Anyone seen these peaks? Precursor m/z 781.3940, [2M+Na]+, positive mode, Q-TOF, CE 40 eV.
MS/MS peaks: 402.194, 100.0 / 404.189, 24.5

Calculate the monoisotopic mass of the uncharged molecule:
379.2027
Assigned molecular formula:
C20H30ClN3O2
